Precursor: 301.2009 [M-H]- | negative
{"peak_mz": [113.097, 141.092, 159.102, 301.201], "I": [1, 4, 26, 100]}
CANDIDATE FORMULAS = C10H23FN10 (-3.1 ppm), C16H30O5 (-3.8 ppm), C12H26F4N4 (-3.9 ppm); 5 CHNOPSFCl formulas within 5 ppm
FORMULA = C16H30O5
PRECURSOR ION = C16H29O5-
FRAGMENTS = 159.102 C8H15O3-; 141.092 C8H13O2-
SMILES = CC(C)(CCCCOCCCCC(C)(C)C(=O)O)C(=O)O
NAME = Gemcabene
INSTRUMENT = Orbitrap ID-X, MSn scans merged into one pseudo-MS2
COLLISION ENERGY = merged NCE 20/40/45/60
